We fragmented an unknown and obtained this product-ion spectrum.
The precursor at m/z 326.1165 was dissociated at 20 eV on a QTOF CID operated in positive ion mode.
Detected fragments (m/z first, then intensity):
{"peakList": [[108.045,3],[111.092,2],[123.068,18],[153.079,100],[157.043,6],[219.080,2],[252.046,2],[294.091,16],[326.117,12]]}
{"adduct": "[M+H]+", "formula": "C14H19N3O4S", "smiles": "COCOc1ccc(NS(=O)(=O)c2cn(C(C)C)cn2)cc1"}
